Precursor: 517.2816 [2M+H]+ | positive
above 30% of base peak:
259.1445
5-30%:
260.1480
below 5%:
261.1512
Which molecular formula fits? C15H18N2O2. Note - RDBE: 8. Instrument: Bruker timsTOF Pro 2. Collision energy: 20 eV. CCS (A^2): 214.3.
